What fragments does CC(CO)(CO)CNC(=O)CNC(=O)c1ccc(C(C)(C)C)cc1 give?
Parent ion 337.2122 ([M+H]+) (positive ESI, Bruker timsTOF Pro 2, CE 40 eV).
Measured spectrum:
**LOW, ≤ 5 %** 102.092 [C5H12NO+]; 105.071; 118.079 [C9H10+]; 133.101 [C10H13+]
**MID, 5–30 %** 120.102 [C5H14NO2+]; 146.073 [C10H10O+]
**HIGH, > 30 %** 161.097 [C11H13O+]
CCS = 193.4
